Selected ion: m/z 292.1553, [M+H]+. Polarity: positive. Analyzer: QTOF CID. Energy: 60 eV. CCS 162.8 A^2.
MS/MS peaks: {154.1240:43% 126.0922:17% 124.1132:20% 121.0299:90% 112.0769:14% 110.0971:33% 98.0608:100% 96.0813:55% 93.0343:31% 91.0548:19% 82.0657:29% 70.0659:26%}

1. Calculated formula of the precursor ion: C16H22NO4+
2. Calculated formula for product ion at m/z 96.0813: C6H10N+
3. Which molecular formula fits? C16H21NO4
4. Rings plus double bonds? 7
5. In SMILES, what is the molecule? O=C(O)c1ccccc1OCCN1CCOC2CCCC21
6. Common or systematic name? 2-(2-{octahydrocyclopenta[b][1,4]oxazin-4-yl}ethoxy)benzoic acid
